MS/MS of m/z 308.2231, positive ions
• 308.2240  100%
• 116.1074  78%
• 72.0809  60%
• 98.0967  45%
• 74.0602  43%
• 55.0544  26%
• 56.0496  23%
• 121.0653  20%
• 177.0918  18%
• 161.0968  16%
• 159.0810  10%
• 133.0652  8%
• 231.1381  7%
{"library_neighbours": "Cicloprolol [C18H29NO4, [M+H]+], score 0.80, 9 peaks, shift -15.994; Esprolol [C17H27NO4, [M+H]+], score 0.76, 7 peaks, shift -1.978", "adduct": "[M+H]+", "formula": "C18H29NO3", "class": "Phenols / Tyrosols and derivatives", "smiles": "CC(C)NCC(O)COc1ccc(CCOCC2CC2)cc1", "name": "Levobetaxolol", "instrument": "Orbitrap ID-X", "collision_energy": "30% (normalized)"}
